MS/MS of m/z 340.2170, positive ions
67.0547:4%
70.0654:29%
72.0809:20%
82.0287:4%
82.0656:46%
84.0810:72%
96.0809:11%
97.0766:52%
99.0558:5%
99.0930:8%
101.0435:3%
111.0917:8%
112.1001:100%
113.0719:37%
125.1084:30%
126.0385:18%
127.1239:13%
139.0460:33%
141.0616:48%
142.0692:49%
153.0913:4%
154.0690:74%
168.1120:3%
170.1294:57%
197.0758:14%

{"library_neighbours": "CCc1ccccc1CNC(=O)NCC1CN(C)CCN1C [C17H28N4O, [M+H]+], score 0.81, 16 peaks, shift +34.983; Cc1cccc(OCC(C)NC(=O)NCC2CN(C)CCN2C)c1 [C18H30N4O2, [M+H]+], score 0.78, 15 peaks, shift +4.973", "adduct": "[M+H]+", "candidate_formulas": "C16H29N5OS (+1.3 ppm), C15H31ClFN3O2 (+2.5 ppm), C15H34ClN3OS (-4.1 ppm), C18H30ClN3O (+5.8 ppm), C12H29N5O6 (-6.1 ppm); 20 CHNOPSFCl formulas within 10 ppm", "formula": "C16H29N5OS", "fragments": "170.1294 C8H16N3O+, 154.0690 C8H12NS+, 112.1001 C6H12N2+, 97.0766 C5H9N2+, 84.0810 C5H10N+", "smiles": "CCc1nc(CCNC(=O)NCC2CN(C)CCN2C)sc1C", "instrument": "Bruker timsTOF Pro 2", "collision_energy": "60 eV", "ccs": "183.5"}
